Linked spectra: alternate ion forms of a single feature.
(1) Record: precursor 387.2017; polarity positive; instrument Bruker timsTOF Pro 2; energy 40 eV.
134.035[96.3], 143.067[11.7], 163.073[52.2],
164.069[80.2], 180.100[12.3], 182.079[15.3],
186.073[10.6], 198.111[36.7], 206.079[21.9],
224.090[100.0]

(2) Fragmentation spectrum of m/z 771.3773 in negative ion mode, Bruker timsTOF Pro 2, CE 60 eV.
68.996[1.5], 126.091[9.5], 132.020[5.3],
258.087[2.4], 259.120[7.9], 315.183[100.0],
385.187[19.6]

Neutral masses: 386.1944 from 387.2017 as [M+H]+; 386.1923 from 771.3773 as [2M-H]-.
Neutral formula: C18H25F3N4O2. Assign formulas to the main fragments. from the [M+H]+ precursor, 224.090 C9H13F3NO2+, 198.111 C8H15F3NO+, 164.069 C7H9F3N+, 163.073 C8H10F3+, 134.035 C6H4N3O+. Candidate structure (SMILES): N1(C(=O)Nc2cc(C#N)cn2C(C)(C)C)CCC(C(C)(O)C(F)(F)F)CC1.
